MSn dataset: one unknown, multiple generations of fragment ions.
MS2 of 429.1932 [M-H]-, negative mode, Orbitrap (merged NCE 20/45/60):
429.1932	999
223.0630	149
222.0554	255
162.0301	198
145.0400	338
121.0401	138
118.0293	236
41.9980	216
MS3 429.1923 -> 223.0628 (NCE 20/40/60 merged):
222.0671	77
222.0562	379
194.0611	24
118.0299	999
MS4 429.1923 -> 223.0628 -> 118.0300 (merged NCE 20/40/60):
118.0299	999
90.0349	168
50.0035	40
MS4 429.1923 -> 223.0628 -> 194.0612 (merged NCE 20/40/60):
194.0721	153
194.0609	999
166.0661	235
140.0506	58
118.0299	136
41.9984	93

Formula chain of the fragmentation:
C25H25N4O3- -(C13H18O2)-> C12H7N4O- -(C5H3N3)-> C7H4NO-
C25H25N4O3- -(C13H18O2)-> C12H7N4O- -(CHO)-> C11H6N4-
Which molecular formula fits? C25H26N4O3. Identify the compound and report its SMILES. CCCCCOc1ccc(C2Nc3ccccc3C(=O)N2NC(=O)c2ccncc2)cc1. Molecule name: N-(4-oxo-2-[4-(pentyloxy)phenyl]-1,4-dihydro-3(2H)-quinazolinyl)isonicotinamide.
